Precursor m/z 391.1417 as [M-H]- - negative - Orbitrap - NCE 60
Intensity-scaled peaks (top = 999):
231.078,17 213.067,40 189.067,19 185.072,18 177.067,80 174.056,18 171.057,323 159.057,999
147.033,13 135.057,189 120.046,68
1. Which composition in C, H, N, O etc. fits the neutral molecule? C21H20N4O4
2. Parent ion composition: C21H19N4O4-
3. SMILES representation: CN1C(=O)COc2cc(NC(=O)CCCc3nc(=O)c4ccccc4[nH]3)ccc21
